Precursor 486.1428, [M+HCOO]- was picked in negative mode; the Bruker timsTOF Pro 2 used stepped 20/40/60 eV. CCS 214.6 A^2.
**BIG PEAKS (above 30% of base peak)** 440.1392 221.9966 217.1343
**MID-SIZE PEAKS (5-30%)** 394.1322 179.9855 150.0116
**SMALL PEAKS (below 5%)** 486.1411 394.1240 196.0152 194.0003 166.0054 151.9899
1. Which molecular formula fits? C23H24ClN3O4
2. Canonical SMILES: O=C(NCc1ccccc1)C1CCN(C(=O)CN2C(=O)COc3ccc(Cl)cc32)CC1
